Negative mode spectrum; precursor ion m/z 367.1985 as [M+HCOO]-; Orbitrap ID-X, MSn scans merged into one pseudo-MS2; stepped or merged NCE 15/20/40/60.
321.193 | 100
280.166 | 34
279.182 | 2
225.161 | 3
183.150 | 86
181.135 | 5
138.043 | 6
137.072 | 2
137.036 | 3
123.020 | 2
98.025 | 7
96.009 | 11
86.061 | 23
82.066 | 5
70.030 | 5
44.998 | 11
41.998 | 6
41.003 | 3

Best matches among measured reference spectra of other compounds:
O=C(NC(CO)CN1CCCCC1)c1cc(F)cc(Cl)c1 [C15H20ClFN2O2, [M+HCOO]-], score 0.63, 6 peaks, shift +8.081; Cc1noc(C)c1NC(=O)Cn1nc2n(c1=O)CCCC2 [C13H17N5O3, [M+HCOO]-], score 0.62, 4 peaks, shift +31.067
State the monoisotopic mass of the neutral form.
322.2005
What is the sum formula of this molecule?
C16H26N4O3
Interpreted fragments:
321.193 C16H25N4O3-; 280.166 C14H22N3O3-; 183.150 C10H19N2O-
Structure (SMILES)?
Cc1noc(C)c1NC(=O)N1CCCC(CNC(=O)C(C)C)C1
